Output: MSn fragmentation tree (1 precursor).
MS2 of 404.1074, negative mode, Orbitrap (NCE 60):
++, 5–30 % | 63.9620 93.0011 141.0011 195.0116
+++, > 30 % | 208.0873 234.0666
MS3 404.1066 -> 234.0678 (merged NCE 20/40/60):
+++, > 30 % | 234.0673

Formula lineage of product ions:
C22H18N3O3S- -(C8H10O2S)-> C14H8N3O-
Precursor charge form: [M-H]-
Identify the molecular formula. C22H19N3O3S
Predicted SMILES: CCS(=O)(=O)c1ccccc1C(=O)Nc1ccccc1-c1nc2ccccc2[nH]1
